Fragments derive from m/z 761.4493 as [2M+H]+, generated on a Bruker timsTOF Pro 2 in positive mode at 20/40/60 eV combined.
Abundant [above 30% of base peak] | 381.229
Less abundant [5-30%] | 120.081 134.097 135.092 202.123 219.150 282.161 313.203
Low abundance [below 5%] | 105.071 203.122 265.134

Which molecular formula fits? C22H28N4O2. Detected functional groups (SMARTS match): amide; benzene ring; pyrazole. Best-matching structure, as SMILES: CC1CCc2n[nH]cc2C1C(=O)NCc1ccccc1CN(C)C(=O)C1CC1.
